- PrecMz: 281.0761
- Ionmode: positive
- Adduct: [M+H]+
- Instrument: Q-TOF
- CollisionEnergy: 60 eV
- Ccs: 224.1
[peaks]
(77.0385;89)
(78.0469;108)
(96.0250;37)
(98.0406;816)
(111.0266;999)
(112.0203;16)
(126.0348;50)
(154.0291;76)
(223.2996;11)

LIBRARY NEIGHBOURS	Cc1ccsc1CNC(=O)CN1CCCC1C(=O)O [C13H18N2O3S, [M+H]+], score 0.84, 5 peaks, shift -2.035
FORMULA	C13H13FN2O2S
FRAGMENTS	126.0348 C6H5FNO+; 111.0266 C6H7S+; 98.0406 C5H5FN+
GROUPS	amide, pyridine, thiophene, aryl fluoride
SMILES	Cc1ccsc1CNC(=O)Cn1cc(F)ccc1=O
